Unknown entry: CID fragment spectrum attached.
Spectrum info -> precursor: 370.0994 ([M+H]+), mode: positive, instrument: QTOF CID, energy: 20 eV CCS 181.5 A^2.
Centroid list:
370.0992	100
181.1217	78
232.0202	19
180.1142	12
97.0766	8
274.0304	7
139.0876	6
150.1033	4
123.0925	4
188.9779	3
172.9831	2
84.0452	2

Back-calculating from [M+H]+, 370.0994 - 1.0073 yields a neutral mass of 369.0921 Da.
Taking C16H20ClN3O3S from the 129 candidates at 10 ppm (+2.0 ppm error, RDBE 8).
Candidate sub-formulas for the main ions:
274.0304 C11H13ClNO3S+, loss of C5H8N2
232.0202 C9H11ClNO2S+, loss of C7H10N2O
150.1033 C8H12N3+, loss of C8H9ClO3S
139.0876 C7H11N2O+, loss of C9H10ClNO2S
97.0766 C5H9N2+, loss of C11H12ClNO3S
Portions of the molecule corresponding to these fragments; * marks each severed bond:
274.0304 *C1CN(S(=O)(=O)c2cccc(C)c2Cl)CCO1
97.0766 *c1cnn(CC)c1
Verdict: O1CCN(S(=O)(=O)c2cccc(C)c2Cl)CC1c1cnn(CC)c1 (formula C16H20ClN3O3S).
